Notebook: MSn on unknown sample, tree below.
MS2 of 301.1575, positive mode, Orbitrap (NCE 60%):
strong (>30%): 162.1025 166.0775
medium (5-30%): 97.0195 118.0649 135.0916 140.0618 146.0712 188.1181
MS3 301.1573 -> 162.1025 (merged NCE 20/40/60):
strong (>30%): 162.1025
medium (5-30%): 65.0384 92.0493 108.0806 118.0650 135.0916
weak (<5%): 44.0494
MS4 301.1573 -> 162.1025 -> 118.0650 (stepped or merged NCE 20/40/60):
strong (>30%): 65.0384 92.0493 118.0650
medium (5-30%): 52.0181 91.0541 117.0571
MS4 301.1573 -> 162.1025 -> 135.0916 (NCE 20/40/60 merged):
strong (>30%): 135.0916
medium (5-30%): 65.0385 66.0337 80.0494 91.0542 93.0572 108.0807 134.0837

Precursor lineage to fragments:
C15H18FN6+ -(C6H6FN3)-> C9H12N3+ -(CH4N2)-> C8H8N+
C15H18FN6+ -(C6H6FN3)-> C9H12N3+ -(CHN)-> C8H11N2+
ADDUCT: [M+H]+
FORMULA: C15H17FN6
SMILES: Fc1cncnc1N1CCN(c2cc(C3CC3)ncn2)CC1
